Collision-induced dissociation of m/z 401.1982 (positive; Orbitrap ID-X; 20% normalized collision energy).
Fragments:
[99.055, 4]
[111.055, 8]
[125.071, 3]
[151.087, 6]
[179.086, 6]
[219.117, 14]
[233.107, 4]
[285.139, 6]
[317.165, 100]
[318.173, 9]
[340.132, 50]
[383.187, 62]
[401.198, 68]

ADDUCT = [M+H]+
FORMULA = C24H24N4O2
NAME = SHIN1
SMILES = CC(C)C1(c2cc(CO)cc(-c3ccccc3)c2)C(C#N)=C(N)Oc2n[nH]c(C)c21
